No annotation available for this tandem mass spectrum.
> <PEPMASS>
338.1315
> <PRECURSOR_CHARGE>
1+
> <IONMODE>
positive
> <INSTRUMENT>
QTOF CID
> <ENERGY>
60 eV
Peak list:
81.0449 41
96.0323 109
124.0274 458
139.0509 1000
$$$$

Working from [M+H]+: M = 338.1315 - 1.0073 = 337.1242 Da.
Of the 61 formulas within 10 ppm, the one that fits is C16H17F2N3O3 (+1.3 ppm, RDBE 9).
Major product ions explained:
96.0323 C4H4N2O+, loss of C12H14F2NO2
81.0449 C4H5N2+, loss of C12H13F2NO3
Fragments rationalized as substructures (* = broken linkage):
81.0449 *c1cc(*)n(C)n1
Formula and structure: C16H17F2N3O3; COc1cc(C(=O)N2CC(O)CC2c2ccc(F)c(F)c2)nn1C
